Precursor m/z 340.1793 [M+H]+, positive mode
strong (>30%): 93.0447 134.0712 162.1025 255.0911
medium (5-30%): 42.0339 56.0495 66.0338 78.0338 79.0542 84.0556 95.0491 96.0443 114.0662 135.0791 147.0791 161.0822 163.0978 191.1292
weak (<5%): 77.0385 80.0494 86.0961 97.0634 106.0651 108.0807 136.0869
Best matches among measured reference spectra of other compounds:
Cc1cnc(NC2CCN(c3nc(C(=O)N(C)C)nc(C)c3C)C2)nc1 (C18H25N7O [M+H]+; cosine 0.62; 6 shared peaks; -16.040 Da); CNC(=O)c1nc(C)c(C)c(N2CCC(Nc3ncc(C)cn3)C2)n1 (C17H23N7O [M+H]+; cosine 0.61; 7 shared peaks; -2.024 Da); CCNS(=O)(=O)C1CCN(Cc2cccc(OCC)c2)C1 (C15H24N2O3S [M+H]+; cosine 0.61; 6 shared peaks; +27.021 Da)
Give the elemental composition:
C15H25N5O2S
Major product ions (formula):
255.0911 C10H15N4O2S+, 162.1025 C9H12N3+, 134.0712 C7H8N3+
Structural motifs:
sulfonamide; piperidine; pyrrolidine
Resolved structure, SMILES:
Cc1nc(C2CN(S(=O)(=O)N3CCCCC3)CC2C2CC2)n[nH]1
Instrument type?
Orbitrap ID-X, MSn scans merged into one pseudo-MS2
CE:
merged NCE 20/30/40/60
